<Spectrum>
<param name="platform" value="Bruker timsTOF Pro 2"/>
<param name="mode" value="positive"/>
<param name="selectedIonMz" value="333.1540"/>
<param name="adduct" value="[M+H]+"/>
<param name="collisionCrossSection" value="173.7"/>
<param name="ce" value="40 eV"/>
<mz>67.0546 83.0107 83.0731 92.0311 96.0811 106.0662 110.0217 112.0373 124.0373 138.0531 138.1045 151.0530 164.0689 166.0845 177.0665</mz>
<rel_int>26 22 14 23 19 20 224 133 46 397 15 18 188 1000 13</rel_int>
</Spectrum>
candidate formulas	C14H19F3N4O2 (+2.1 ppm), C9H20ClF3N8 (+4.7 ppm), C9H17F5N8 (-8.8 ppm), C14H25ClN4OS (+8.9 ppm); 50 CHNOPSFCl formulas within 10 ppm
formula	C14H19F3N4O2
fragments	166.0845 C7H11F3N+, 164.0689 C7H9F3N+, 138.0531 C5H7F3N+, 124.0373 C4H5F3N+, 112.0373 C3H5F3N+, 110.0217 C3H3F3N+
groups	amide, methoxy, tertiary amine, pyridine, piperidine, trifluoromethyl
name	2-methoxy-5-{[1-(2,2,2-trifluoroethyl)piperidin-4-yl]amino}pyridine-3-carboxamide
smiles	C1CC(Nc2cnc(OC)c(C(N)=O)c2)CCN1CC(F)(F)F
